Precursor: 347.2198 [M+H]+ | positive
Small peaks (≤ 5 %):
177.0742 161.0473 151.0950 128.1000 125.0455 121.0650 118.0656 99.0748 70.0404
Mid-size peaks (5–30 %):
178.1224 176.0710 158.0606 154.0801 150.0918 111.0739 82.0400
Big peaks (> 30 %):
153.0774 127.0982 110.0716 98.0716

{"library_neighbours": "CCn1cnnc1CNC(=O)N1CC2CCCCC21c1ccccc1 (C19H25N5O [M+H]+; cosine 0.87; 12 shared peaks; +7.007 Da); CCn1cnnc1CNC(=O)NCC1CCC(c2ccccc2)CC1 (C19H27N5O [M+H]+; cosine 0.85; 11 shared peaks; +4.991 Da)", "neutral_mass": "346.2117", "formula": "C17H26N6O2", "fragments": "153.0774 C6H9N4O+, 150.0918 C9H12NO+, 127.0982 C5H11N4+, 110.0716 C5H8N3+, 98.0716 C4H8N3+", "smiles": "CCn1cnnc1CNC(=O)NCC(c1cccc(OC)c1)N(C)C", "instrument": "Bruker timsTOF Pro 2", "collision_energy": "40 eV", "ccs": "180.6"}
